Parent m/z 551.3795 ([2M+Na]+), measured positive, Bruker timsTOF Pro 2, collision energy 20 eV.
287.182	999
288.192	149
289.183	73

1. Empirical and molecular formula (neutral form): C14H24N4O
2. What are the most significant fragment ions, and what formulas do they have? 287.182 C14H24N4NaO+
